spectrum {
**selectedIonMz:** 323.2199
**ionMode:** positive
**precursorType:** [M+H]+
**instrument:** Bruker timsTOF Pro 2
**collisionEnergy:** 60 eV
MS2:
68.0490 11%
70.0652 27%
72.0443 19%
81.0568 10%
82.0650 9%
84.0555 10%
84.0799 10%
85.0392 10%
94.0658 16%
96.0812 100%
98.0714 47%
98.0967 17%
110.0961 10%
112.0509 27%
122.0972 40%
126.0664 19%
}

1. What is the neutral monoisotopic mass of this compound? 322.2117
2. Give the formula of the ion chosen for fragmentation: C15H27N6O2+
3. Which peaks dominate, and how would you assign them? 126.0664 C5H8N3O+; 122.0972 C8H12N+; 112.0509 C4H6N3O+; 98.0967 C6H12N+; 98.0714 C4H8N3+; 96.0812 C6H10N+; 72.0443 C3H6NO+; 70.0652 C4H8N+
4. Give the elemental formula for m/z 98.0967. C6H12N+
5. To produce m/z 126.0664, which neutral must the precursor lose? C10H19N3O
6. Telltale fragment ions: 84.0799 = tetrahydropyridinium (piperidine type); 70.0652 = pyrrolinium (proline/pyrrolidine immonium)
7. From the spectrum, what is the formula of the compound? C15H26N6O2
8. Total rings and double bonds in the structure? 6
9. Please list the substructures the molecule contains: amide, tertiary amine, aniline nitrogen, piperidine, pyrrolidine
10. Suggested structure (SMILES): CN(C)c1noc(CN2CCC(N3CCCC3C(N)=O)CC2)n1
